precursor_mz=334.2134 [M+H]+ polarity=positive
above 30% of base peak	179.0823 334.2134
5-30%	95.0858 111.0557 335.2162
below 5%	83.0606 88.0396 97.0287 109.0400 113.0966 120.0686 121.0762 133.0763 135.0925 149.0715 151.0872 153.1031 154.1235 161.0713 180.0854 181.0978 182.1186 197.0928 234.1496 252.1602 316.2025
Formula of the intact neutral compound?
C18H27N3O3
Fragmentation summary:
179.0823 C9H11N2O2+; 111.0557 C5H7N2O+; 95.0858 C7H11+
Name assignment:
4-[(2R,3R)-2-(1-methyl-1H-imidazol-2-yl)oxolane-3-carbonyl]-1-oxa-4-azaspiro[5.5]undecane
SMILES:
Cn1ccnc1C1OCCC1C(=O)N1CCOC2(CCCCC2)C1
MS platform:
Bruker timsTOF Pro 2
Which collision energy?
20/40/60 eV combined
CCS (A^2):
180.6
